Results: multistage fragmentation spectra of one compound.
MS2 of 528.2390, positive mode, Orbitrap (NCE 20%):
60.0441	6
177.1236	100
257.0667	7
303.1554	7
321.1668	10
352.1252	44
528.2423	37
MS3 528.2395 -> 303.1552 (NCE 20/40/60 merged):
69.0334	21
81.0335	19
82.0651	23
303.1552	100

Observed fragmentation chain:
C20H38N3O13+ -(C7H15NO7)-> C13H23N2O6+
By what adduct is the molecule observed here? [M+H]+. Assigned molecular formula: C20H37N3O13. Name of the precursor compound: hygromycin b. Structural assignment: CNC1CC(N)C(O)C(OC2OC(CO)C(O)C3OC4(OC(C(N)CO)C(O)C(O)C4O)OC23)C1O. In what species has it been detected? Streptomyces hygroscopicus.
